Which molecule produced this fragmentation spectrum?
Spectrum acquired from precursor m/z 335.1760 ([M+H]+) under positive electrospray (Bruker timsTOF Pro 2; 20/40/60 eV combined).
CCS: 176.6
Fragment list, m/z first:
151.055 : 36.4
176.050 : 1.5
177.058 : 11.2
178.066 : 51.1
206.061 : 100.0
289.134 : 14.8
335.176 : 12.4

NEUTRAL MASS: 334.1681
PRECURSOR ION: C21H23N2O2+
FRAGMENTS: 289.134 C19H17N2O+, 206.061 C14H8NO+, 178.066 C13H8N+, 177.058 C13H7N+, 151.055 C12H7+
NEUTRAL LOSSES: C2H6O (ethanol) to 289.134
FORMULA: C21H22N2O2
RDBE: 12
GROUPS: amide, nitrile, benzene ring, piperidine
SMILES: CCOC1CCN(C(=O)c2ccccc2-c2ccccc2C#N)CC1
